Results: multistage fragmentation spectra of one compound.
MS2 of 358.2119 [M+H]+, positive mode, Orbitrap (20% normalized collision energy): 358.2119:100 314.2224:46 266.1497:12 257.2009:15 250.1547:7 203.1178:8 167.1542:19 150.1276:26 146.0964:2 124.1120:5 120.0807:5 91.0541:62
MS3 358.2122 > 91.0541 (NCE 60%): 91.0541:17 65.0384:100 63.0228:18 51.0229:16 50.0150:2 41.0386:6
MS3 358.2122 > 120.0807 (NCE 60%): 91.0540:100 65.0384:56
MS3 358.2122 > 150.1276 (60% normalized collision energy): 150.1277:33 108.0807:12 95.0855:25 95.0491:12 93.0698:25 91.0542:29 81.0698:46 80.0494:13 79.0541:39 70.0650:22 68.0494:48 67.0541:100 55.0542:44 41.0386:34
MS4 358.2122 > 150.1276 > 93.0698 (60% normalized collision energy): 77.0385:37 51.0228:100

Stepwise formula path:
C20H28N3O3+ -(C13H21N3O3)-> C7H7+
C20H28N3O3+ -(C12H18N2O3)-> C8H10N+
C20H28N3O3+ -(C10H12N2O3)-> C10H16N+ -(C3H7N)-> C7H9+
- Based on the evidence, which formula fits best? C20H27N3O3
- Inferred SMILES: O=C(NCC(=O)N1CC(N2CC3CCCC3C2)C1)OCc1ccccc1
